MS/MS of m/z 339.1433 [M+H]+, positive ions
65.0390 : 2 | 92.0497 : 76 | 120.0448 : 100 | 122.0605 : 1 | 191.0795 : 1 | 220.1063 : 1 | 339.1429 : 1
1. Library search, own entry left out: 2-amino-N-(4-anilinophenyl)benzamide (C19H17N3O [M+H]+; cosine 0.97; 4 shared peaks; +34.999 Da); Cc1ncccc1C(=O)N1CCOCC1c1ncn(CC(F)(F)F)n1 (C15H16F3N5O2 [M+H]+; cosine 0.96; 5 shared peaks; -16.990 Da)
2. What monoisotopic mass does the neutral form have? 338.1354
3. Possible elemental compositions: C11H15FN10O2 (-1.0 ppm), C16H17F3N4O (+1.7 ppm), C10H22N6O5S (-3.6 ppm), C8H21F3N6O3S (+3.6 ppm), C11H20F2N6O2S (+7.0 ppm); 56 CHNOPSFCl formulas within 10 ppm
4. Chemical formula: C16H17F3N4O
5. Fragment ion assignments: 120.0448 C7H6NO+, 92.0497 C6H6N+
6. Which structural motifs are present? amide; pyridine; piperidine; imidazole; trifluoromethyl
7. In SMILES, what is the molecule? Cc1ncccc1C(=O)N1CCCC(c2ncc(C(F)(F)F)[nH]2)C1
8. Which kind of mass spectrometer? Bruker timsTOF Pro 2
9. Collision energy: 40 eV
10. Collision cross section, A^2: 168.7
